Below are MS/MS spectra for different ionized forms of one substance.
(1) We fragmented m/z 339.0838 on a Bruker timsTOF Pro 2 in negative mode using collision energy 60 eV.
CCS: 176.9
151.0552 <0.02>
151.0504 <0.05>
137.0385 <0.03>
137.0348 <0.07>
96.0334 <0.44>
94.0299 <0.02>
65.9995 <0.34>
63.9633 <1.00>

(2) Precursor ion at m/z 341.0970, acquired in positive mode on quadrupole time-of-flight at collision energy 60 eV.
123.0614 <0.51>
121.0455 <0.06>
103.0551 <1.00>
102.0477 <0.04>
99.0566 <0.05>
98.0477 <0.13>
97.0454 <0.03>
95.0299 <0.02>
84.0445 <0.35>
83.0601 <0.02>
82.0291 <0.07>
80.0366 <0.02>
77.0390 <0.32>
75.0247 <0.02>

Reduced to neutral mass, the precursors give 340.0911 from 339.0838 as [M-H]-, 340.0897 from 341.0970 as [M+H]+.
Formula	C15H17FN2O4S
Fragments	from the [M-H]- precursor, 151.0504 C7H7N2O2-; 137.0348 C6H5N2O2-; 96.0334 C4H4N2O-; 63.9633 O2S-
Smiles	Cc1cc(NC(=O)C(C)S(=O)(=O)C(C)c2ccc(F)cc2)on1
